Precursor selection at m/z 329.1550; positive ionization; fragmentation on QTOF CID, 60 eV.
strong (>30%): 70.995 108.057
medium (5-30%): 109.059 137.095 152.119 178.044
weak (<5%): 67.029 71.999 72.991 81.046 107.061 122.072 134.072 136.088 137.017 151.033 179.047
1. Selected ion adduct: [M+H]+
2. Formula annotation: C16H20N6S
3. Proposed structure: Cn1ccc(-c2nc(CNc3ccnc(C(C)(C)C)n3)cs2)n1
4. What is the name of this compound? 2-tert-butyl-N-{[2-(1-methyl-1H-pyrazol-3-yl)-1,3-thiazol-4-yl]methyl}pyrimidin-4-amine
